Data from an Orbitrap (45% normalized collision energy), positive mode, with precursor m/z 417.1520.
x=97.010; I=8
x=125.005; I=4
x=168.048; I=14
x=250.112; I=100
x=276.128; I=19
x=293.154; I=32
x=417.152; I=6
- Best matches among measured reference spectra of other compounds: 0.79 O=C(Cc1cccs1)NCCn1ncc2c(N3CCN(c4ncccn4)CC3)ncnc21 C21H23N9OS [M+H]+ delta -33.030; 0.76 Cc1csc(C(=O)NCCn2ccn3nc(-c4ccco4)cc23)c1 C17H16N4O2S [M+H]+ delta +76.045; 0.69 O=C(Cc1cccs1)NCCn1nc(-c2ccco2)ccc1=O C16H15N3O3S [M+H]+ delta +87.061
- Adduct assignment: [M+H]+
- Which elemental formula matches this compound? C19H24N6OS2
- Which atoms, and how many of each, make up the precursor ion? C19H25N6OS2+
- Compound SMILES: CSc1nc(N2CCCCC2)c2cnn(CCNC(=O)Cc3cccs3)c2n1
